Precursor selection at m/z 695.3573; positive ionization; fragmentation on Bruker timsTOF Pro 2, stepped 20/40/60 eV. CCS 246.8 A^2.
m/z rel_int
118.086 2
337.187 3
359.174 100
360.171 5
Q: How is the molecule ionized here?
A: [2M+Na]+
Q: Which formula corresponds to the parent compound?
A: C18H25FN2O3
Q: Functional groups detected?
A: amide; aniline nitrogen; benzene ring; piperidine; aryl fluoride
Q: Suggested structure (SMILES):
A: CC(=O)N1CCC(Nc2cc(F)ccc2OCC2CCCO2)CC1
